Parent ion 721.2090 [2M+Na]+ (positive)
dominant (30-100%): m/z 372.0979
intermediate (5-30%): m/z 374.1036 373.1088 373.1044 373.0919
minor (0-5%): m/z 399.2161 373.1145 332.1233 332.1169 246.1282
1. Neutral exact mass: 349.1096
2. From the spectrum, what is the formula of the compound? C16H19N3O4S
3. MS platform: Bruker timsTOF Pro 2
4. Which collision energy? 40 eV
